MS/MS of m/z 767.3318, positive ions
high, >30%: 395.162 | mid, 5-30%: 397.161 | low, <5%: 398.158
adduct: [2M+Na]+
formula: C20H25ClN4O
instrument: Bruker timsTOF Pro 2
collision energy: 20 eV
ccs: 275.9
